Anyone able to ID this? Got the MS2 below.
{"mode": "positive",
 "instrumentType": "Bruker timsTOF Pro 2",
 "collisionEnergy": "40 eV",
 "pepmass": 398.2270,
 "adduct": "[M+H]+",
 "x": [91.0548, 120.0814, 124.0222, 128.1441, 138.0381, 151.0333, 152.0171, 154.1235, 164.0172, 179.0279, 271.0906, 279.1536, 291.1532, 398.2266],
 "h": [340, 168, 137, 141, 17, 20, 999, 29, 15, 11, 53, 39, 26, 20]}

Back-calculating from [M+H]+, 398.2270 - 1.0073 yields a neutral mass of 397.2197 Da.
Of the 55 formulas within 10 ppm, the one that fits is C23H31N3OS (+2.4 ppm, RDBE 10).
Assign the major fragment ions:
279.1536 C15H23N2OS+, loss of C8H9N
271.0906 C15H15N2OS+, loss of C8H17N
152.0171 C7H6NOS+, loss of C16H26N2
128.1441 C8H18N+, loss of C15H14N2OS
124.0222 C6H6NS+, loss of C17H26N2O
120.0814 C8H10N+, loss of C15H22N2OS
91.0548 C7H7+, loss of C16H25N3OS; benzyl/tropylium
Putative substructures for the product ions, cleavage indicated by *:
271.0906 *C(=O)C1CN(Cc2ccccc2)CC1c1nccs1
128.1441 *N1CCCC(C(C)C)C1
91.0548 *Cc1ccccc1
Output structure CC(C)C1CCCN(C(=O)C2CN(Cc3ccccc3)CC2c2nccs2)C1, formula C23H31N3OS.
